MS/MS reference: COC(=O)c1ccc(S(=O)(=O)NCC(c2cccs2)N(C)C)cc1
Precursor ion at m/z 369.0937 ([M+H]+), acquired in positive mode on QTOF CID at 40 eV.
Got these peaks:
strong (>30%): 125.0295 135.0443 124.0218
medium (5-30%): 97.0106 80.0489 103.0178 163.0502
weak (<5%): 127.0249 120.0204 77.0379
CCS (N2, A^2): 186.8
